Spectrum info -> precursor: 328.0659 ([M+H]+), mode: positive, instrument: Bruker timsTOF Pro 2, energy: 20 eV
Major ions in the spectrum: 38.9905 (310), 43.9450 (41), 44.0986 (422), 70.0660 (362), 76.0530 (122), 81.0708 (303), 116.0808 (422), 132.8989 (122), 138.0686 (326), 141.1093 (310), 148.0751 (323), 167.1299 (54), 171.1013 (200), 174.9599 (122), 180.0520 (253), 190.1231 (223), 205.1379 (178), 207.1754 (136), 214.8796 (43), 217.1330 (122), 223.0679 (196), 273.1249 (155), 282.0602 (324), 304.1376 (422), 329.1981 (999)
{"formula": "C14H14FNO5S", "smiles": "C=CCN(CC(=O)O)S(=O)(=O)c1oc2ccc(F)cc2c1C"}
